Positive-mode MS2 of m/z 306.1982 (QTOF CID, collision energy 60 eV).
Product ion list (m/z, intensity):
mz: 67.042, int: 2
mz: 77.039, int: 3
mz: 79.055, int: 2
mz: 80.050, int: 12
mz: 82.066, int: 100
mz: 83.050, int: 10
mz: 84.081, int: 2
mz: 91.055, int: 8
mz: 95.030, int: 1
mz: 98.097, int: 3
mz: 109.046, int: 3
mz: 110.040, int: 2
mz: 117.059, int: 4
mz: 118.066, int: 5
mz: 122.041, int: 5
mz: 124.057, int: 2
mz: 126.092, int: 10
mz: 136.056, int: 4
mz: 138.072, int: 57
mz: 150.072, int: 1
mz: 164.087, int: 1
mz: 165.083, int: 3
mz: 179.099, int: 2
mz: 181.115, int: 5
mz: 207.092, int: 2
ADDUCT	[M+H]+
PRECURSOR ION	C17H25FN3O+
FORMULA	C17H24FN3O
RDBE	7
GROUPS	amide; secondary amine; aniline nitrogen; benzene ring; piperidine; piperazine; aryl fluoride
SMILES	O=C(CC1CCNCC1)N1CCN(c2ccccc2F)CC1
